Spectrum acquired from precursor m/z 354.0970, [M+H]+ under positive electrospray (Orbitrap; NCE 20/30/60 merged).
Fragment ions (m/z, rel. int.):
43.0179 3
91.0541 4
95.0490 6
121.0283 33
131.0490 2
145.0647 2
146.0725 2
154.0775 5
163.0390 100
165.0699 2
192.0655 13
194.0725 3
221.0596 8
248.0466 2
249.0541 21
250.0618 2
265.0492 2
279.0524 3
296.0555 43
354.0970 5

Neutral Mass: 353.0899
Precursor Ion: C19H16NO6+
Fragments: 296.0555 C16H10NO5+, 249.0541 C16H9O3+, 221.0596 C15H9O2+, 192.0655 C10H10NO3+, 163.0390 C9H7O3+, 121.0283 C7H5O2+, 91.0541 C7H7+, 43.0179 C2H3O+
Diagnostic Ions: 91.0541 = benzyl/tropylium
Formula: C19H15NO6
Rdbe: 13
Class: Coumarins and derivatives / Hydroxycoumarins
Groups: ketone, phenol, nitro, benzene ring
Smiles: CC(=O)CC(c1ccc([N+](=O)[O-])cc1)c1c(O)c2ccccc2oc1=O
Name: Acenocoumarol
